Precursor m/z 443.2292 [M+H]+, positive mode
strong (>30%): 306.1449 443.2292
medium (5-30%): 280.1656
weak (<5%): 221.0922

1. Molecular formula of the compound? C23H30N4O5
2. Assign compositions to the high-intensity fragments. 306.1449 C15H20N3O4+, 280.1656 C14H22N3O3+, 221.0922 C11H13N2O3+
3. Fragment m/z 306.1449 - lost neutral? C8H11NO
4. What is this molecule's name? N-(4-METHOXY-2-METHYLPHENYL)-4-[5-METHYL-4-(MORPHOLINE-4-CARBONYL)-1,3-OXAZOL-2-YL]PIPERIDINE-1-CARBOXAMIDE
5. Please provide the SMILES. COc1ccc(NC(=O)N2CCC(c3nc(C(=O)N4CCOCC4)c(C)o3)CC2)c(C)c1
6. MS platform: Orbitrap ID-X
7. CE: NCE 20
